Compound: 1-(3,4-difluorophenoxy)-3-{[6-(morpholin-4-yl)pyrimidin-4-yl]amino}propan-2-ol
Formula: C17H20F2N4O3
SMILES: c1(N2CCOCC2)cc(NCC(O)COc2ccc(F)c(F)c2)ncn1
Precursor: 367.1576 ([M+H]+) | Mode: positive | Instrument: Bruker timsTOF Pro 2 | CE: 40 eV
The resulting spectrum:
136.0876:15 137.0884:49 149.0826:37 163.0989:79 165.0902:12 175.0985:14 181.1090:13 189.1138:12 192.1142:13 193.1092:84 194.1163:62 205.1090:59 219.1250:48 221.1403:100 237.1355:33 367.1584:77
CCS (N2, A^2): 191.9
